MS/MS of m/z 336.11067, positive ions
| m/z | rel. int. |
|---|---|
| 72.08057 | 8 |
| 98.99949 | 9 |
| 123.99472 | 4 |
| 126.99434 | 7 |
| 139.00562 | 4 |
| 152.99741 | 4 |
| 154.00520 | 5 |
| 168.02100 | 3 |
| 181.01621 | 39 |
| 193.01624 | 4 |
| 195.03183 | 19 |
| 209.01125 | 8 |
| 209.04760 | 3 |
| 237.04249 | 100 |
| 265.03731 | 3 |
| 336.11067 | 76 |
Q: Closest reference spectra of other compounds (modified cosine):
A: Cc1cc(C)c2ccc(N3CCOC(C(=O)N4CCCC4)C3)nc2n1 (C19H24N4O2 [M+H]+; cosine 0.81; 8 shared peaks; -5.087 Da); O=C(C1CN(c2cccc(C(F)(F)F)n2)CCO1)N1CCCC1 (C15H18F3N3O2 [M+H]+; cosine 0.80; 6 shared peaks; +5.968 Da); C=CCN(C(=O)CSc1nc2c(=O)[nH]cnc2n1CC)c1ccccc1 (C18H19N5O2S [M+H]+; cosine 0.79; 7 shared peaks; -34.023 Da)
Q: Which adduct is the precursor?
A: [M+H]+
Q: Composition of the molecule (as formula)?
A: C16H18ClN3O3
Q: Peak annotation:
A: 237.04249 C11H10ClN2O2+; 195.03183 C9H8ClN2O+; 181.01621 C8H6ClN2O+
Q: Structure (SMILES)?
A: C(=O)(C1CN(c2nc3cc(Cl)ccc3o2)CCO1)N1CCCC1
Q: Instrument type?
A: Orbitrap ID-X, MSn scans merged into one pseudo-MS2
Q: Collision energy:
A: stepped or merged NCE 20/40/45/60
